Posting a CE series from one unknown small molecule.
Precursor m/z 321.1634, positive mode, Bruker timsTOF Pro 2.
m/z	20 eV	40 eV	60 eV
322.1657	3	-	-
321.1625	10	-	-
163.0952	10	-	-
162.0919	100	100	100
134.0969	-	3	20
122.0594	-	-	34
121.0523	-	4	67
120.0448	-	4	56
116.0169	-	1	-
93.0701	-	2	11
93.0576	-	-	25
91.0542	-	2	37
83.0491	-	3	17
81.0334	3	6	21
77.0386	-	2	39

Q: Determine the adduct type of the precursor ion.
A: [M+H]+
Q: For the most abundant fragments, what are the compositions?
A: 162.0919 C10H12NO+; 134.0969 C9H12N+; 122.0594 C7H8NO+; 121.0523 C7H7NO+; 120.0448 C7H6NO+; 93.0576 C6H7N+; 91.0542 C7H7+; 83.0491 C5H7O+
Q: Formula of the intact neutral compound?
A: C17H24N2O2S
Q: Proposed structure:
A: Cc1cc(C(=O)N2CCSC3COCCC32)c(C)n1C1CC1
